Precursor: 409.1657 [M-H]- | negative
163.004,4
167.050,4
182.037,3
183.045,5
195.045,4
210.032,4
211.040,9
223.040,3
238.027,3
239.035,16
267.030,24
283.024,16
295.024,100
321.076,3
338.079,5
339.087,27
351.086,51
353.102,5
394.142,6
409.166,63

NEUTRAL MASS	410.1729
FORMULA	C24H26O6
NP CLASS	Shikimates and Phenylpropanoids / Xanthones
NAME	1-Isomangostin
SMILES	COc1c(O)cc2oc3cc(O)c4c(c3c(=O)c2c1CC=C(C)C)OC(C)(C)CC4
MAIN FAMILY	Clusiaceae
INSTRUMENT	Orbitrap ID-X, MSn scans merged into one pseudo-MS2
COLLISION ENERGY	NCE 20/40/45/60 merged
